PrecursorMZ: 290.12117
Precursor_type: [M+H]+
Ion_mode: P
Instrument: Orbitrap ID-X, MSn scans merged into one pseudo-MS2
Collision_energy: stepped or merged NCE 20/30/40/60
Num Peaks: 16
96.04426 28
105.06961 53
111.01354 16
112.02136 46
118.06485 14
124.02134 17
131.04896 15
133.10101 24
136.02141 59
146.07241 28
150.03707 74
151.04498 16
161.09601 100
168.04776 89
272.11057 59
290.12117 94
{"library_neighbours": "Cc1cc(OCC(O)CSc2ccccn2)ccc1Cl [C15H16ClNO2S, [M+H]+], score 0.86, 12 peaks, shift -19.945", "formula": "C16H19NO2S", "groups": "alcohol, thioether, benzene ring, pyridine", "smiles": "c1ccc(SCC(O)COc2c(C)cccc2C)nc1"}
